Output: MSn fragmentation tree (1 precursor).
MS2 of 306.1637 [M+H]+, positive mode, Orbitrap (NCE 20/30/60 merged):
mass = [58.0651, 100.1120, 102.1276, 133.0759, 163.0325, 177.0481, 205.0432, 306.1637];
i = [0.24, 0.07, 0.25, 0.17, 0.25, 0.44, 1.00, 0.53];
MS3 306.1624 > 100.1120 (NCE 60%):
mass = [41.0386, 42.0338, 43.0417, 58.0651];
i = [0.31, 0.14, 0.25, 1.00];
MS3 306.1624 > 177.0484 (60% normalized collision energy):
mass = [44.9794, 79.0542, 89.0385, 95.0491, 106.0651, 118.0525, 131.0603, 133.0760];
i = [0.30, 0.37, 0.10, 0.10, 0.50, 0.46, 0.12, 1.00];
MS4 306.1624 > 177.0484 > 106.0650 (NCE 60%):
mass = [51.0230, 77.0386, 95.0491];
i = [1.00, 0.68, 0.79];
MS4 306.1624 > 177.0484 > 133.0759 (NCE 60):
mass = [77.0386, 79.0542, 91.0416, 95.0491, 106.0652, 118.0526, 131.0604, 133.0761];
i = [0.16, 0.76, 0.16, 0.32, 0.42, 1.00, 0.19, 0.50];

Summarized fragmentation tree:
C16H24N3OS+ -(C10H10N2OS)-> C6H14N+
C16H24N3OS+ -(C7H15NO)-> C9H9N2S+ -(C2HNS)-> C7H8N+
C16H24N3OS+ -(C7H15NO)-> C9H9N2S+ -(CS)-> C8H9N2+
Formula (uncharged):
C16H23N3OS
Structure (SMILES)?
Cc1ccc2nc(SCC(=O)N(C(C)C)C(C)C)[nH]c2c1
